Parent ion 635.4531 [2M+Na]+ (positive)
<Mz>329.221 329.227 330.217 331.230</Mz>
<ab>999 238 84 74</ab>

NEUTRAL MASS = 306.2307
FORMULA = C18H30N2O2
FRAGMENTS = 329.221 C18H30N2NaO2+
RDBE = 5
INSTRUMENT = Bruker timsTOF Pro 2
COLLISION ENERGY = 40 eV
CCS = 272.3
